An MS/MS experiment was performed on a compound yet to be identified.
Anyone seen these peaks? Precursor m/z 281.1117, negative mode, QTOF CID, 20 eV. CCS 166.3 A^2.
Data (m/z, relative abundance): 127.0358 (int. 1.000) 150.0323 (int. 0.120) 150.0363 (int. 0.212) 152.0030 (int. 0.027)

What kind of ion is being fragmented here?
[M-H]-
Calc. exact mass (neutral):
282.1180
Formula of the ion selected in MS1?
C14H15F2N2O2-
Can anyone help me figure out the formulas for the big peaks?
150.0363 C8H5FNO-, 127.0358 C7H5F2-
Suggest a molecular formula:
C14H16F2N2O2
Ring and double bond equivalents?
7
Common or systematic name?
2-(2,3-difluorophenyl)-N-(1-methyl-2-oxopiperidin-4-yl)acetamide
Tentative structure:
Fc1cccc(CC(=O)NC2CCN(C)C(=O)C2)c1F
